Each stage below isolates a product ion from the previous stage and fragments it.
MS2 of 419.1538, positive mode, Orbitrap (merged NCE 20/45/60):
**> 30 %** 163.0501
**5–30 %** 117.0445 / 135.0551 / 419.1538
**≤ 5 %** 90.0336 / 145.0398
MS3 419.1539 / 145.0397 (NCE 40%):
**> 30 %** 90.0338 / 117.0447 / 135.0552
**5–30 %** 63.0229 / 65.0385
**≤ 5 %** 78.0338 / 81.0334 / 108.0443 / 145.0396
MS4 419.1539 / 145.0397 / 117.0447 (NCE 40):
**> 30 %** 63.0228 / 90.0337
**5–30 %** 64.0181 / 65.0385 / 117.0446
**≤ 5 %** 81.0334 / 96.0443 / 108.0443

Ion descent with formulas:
C23H23N4O2S+, minus C15H18N2OS gives C8H5N2O+, minus CO gives C7H5N2+
Adduct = [M+H]+
Formula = C23H22N4O2S
Smiles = COc1ccccc1-c1csc(C2CCN(C(=O)c3cn4ccccc4n3)CC2)n1
